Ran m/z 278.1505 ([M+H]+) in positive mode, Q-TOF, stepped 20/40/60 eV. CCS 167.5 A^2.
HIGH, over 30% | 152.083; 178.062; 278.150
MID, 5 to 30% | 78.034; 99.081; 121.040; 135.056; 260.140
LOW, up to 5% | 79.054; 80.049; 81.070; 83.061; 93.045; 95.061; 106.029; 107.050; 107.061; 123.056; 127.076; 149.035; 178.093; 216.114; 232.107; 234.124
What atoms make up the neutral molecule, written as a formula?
C14H19N3O3
Please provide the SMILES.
CNC(=O)c1ccc(NC(=O)C2CCCOC2C)nc1
